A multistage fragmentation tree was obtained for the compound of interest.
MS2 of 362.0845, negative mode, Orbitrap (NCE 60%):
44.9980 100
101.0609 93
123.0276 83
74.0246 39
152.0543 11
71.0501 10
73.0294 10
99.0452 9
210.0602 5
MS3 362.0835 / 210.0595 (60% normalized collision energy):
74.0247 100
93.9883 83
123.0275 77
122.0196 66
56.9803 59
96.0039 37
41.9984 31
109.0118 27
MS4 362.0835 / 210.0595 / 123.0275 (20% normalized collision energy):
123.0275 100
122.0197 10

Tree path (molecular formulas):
C15H21ClNO5S-, minus C5H9ClO3 gives C10H12NO2S-, minus C3H5NO2 gives C7H7S-
{"adduct": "[M+HCOO]-", "formula": "C14H20ClNO3S", "smiles": "O=C(NCCCCc1ccc(Cl)s1)C(O)C1(O)CCC1"}
